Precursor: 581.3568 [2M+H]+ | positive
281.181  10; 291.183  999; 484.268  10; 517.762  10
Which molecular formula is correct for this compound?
C15H22N4O2
Key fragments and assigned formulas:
291.183 C15H23N4O2+
Instrument:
Bruker timsTOF Pro 2
Which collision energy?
20 eV
CCS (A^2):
240.1
